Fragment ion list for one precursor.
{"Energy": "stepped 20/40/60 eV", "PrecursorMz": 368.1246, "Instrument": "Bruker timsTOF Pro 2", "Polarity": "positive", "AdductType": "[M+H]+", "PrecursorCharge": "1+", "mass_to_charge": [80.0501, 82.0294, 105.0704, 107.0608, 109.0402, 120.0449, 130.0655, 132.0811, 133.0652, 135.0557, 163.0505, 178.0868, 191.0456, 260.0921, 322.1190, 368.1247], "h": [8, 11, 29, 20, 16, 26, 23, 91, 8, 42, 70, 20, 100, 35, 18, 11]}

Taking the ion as [M+H]+, the neutral mass is 368.1246 - 1.0073 = 367.1173 Da.
Neutral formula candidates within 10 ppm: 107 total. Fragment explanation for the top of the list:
C12H17N9O3S -0.5 ppm, 97%
C19H17N3O5 +1.4 ppm, 100%
C17H19F2N3O2S +2.0 ppm, 100%
C14H18ClN7O3 +3.7 ppm, 100%
C13H18N7O4P +4.2 ppm, 100%
Candidate C19H17N3O5 preferred (+1.4 ppm, RDBE 13); candidates such as C14H18ClN7O3 achieve the same coverage only with more heteroatom kinds.
Interpretation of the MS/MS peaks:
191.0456 C9H7N2O3+, loss of C10H11NO2
178.0868 C10H12NO2+, loss of C9H6N2O3
163.0505 C8H7N2O2+, loss of C11H11NO3
135.0557 C7H7N2O+, loss of C12H11NO4
132.0811 C9H10N+, loss of C10H8N2O5
130.0655 C9H8N+, loss of C10H10N2O5
120.0449 C7H6NO+, loss of C12H12N2O4
107.0608 C6H7N2+, loss of C13H11NO5
105.0704 C8H9+, loss of C11H9N3O5
Parts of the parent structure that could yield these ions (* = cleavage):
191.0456 *C(=O)CCc1nc(-c2ccoc2)no1
178.0868 *N1Cc2ccccc2CC1C(=O)O
163.0505 *CCc1nc(-c2ccoc2)no1
132.0811 *C1Cc2ccccc2CN1*
Note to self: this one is c1(-c2ccoc2)noc(CCC(=O)N2Cc3ccccc3CC2C(=O)O)n1, C19H17N3O5.
Why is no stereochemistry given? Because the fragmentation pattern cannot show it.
